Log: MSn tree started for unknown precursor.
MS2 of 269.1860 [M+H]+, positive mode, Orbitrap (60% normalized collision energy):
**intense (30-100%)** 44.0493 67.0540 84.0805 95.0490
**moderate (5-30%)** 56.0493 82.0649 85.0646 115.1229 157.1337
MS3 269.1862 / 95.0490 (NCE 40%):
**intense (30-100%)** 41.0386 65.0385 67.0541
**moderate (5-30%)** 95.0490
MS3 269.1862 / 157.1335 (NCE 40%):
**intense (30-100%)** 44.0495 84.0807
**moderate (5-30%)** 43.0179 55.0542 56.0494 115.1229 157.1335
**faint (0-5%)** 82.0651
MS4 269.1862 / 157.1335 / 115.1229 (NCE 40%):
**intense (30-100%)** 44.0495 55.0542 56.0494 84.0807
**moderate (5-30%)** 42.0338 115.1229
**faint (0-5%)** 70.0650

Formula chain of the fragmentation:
C14H25N2O3+, minus C8H18N2O2 gives C6H7O+
C14H25N2O3+, minus C6H8O2 gives C8H17N2O+, minus C2H2O gives C6H15N2+
{"formula": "C14H24N2O3", "smiles": "CC(=O)N1CCC(CN(C)C(=O)C2(O)CCCC2)C1"}
